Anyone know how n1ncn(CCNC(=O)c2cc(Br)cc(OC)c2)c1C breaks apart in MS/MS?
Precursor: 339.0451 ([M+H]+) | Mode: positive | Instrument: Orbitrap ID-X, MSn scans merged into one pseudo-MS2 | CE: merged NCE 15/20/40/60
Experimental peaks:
m/z 255.9967 / 100; 212.9547 / 56; 202.9701 / 25; 78.0463 / 23; 169.9362 / 23; 172.9597 / 8; 339.0449 / 8; 182.9552 / 7; 63.0229 / 7; 124.0518 / 7; 76.0307 / 3; 94.0413 / 3; 95.0491 / 3; 81.0334 / 3; 184.9596 / 2; 156.9646 / 2
